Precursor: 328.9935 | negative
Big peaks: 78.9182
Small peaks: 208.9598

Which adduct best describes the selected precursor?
[M-H]-
Q: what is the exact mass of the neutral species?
330.0004
Composition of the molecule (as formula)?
C15H11BrN2O2
Fragmentation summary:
208.9598 C9H6BrO-; 78.9182 Br-
Which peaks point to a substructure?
78.9182 = bromide
Structural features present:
amide, benzene ring, pyridine, furan, aryl bromide
Putative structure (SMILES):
Cc1c(C(=O)Nc2cccnc2)oc2ccc(Br)cc12
Instrument:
Orbitrap ID-X
Which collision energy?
NCE 60
